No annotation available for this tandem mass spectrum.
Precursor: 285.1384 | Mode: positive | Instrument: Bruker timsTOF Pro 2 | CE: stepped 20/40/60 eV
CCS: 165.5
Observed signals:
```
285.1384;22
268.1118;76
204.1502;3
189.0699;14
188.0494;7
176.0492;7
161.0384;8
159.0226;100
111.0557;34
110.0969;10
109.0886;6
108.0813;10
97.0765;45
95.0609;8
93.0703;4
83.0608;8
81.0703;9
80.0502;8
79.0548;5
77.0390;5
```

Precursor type [M+H]+; M(neutral) = 285.1384 - 1.0073 = 284.1311 Da.
Of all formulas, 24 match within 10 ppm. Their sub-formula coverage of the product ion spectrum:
C12H17F5N2 -0.2 ppm, 86%
C10H14F2N8 +0.6 ppm, 88%
C20H16N2 -0.8 ppm, 88%
C12H20N4O2S +1.5 ppm, 98%
C10H22FN2O4P +3.5 ppm, 81%
We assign C12H20N4O2S, which fits the MS/MS peaks best (+1.5 ppm; RDBE = 5).
What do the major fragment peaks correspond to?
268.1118 C12H18N3O2S+, loss of ammonia (H3N)
189.0699 C7H13N2O2S+, loss of C5H8N2
161.0384 C5H9N2O2S+, loss of C7H12N2
159.0226 C5H7N2O2S+, loss of C7H14N2
110.0969 C7H12N+, loss of C5H9N3O2S
108.0813 C7H10N+, loss of C5H11N3O2S
97.0765 C5H9N2+, loss of C7H12N2O2S
95.0609 C5H7N2+, loss of C7H14N2O2S
81.0703 C6H9+, loss of C6H12N4O2S
Product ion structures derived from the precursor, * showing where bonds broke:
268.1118 *C1CN(S(=O)(=O)c2c(C)cnn2C)CC12CCC2
189.0699 *S(=O)(=O)N1CC(N)C2(CCC2)C1
161.0384 *S(=O)(=O)c1c(C)cnn1C
159.0226 *S(=O)(=O)c1c(C)cnn1C
ID: O=S(=O)(c1c(C)cnn1C)N1CC(N)C2(CCC2)C1  FORMULA: C12H20N4O2S
